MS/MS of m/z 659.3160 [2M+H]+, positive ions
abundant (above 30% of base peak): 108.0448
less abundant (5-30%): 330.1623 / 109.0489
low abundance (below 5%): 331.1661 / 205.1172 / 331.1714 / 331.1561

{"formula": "C18H20FN3O2", "precursor_ion": "C36H41F2N6O4+", "fragments": "108.0448 C6H6NO+", "smiles": "Cc1[nH]ccc1C(=O)NC1CCN(C(=O)c2ccccc2F)CC1", "instrument": "Bruker timsTOF Pro 2", "collision_energy": "40 eV", "ccs": "252.2"}
